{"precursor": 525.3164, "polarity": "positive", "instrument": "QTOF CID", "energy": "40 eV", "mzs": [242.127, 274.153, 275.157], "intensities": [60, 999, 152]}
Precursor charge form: [2M+Na]+. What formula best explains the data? C13H21N3O2. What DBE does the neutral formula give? 5. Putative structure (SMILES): COC1(CNC(=O)c2cc[nH]n2)CCC(C)CC1.
